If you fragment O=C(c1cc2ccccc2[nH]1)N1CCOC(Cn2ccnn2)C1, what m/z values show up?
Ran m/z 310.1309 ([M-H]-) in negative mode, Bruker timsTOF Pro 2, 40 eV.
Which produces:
# S > 30 %
116.050
# M 5–30 %
181.077, 68.026, 160.040
# W ≤ 5 %
115.042, 199.088, 143.038
